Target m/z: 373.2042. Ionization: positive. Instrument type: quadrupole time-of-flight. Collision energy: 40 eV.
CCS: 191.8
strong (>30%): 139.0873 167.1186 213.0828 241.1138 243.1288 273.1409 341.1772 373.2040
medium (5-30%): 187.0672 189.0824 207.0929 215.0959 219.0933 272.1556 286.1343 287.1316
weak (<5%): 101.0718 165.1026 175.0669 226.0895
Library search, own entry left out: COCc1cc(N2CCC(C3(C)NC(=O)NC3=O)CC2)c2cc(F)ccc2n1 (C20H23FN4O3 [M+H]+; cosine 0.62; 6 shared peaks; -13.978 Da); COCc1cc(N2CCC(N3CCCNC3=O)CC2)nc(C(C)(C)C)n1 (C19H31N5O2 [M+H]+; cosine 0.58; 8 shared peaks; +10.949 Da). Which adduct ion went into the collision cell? [M+H]+. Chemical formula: C20H25FN4O2. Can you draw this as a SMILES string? COCc1cc(N2CCC(N3CCCNC3=O)CC2)c2cc(F)ccc2n1.
